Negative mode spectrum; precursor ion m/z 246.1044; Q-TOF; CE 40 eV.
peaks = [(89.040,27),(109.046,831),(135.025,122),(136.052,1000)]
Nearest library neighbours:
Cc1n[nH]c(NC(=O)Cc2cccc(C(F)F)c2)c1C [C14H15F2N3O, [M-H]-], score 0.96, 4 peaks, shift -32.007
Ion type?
[M-H]-
Candidate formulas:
C13H14FN3O (-1.7 ppm), C16H13N3 (+3.0 ppm), C15H18ClN (-4.5 ppm), C8H17N5O2S (+5.6 ppm), C10H15F2N3O2 (-6.3 ppm); 10 CHNOPSFCl formulas within 10 ppm
Give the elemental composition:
C13H14FN3O
Precursor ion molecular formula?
C13H13FN3O-
Give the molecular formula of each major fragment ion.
136.052 C6H6N3O-, 135.025 C8H4FO-, 109.046 C7H6F-
What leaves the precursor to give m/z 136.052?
C7H7F
Suggested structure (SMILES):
Cc1n[nH]c(NC(=O)Cc2cccc(F)c2)c1C
